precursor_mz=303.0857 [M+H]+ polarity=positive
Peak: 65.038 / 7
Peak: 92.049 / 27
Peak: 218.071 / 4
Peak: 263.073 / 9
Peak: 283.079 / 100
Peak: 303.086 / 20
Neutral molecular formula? C15H9F3N4. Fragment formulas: 283.079 C15H9F2N4+; 263.073 C15H8FN4+; 218.071 C14H8N3+. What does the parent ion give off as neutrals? FH (hydrogen fluoride) to 283.079. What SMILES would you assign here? FC(F)(F)c1nc2ccc(-c3nc4ccccc4[nH]3)cc2[nH]1. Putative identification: 2-(trifluoromethyl)-5,2'-bis(1H-benzimidazole). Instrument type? Orbitrap ID-X. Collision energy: NCE 60.
